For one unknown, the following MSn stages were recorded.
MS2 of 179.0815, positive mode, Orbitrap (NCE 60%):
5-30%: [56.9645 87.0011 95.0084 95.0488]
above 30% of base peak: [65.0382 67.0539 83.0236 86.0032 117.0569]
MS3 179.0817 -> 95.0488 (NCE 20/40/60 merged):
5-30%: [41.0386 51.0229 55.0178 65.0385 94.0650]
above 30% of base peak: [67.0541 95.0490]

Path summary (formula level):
C9H11N2O2+ -(C3H4N2O)-> C6H7O+
1. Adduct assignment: [M+H-H2O]+
2. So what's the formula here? C9H12N2O3
3. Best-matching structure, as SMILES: Cc1noc(C2C(C(=O)O)C2(C)C)n1
